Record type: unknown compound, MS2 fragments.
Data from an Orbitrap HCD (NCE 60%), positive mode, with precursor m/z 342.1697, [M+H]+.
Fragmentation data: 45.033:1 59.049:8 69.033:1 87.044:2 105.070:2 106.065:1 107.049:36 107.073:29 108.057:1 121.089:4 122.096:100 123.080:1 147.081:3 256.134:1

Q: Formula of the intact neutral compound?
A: C20H23NO4
Q: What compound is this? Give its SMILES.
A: Cc1cc(C)cc(NC(=O)Cc2ccc(OC(C)(C)C(=O)O)cc2)c1
Q: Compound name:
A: Efaproxiral
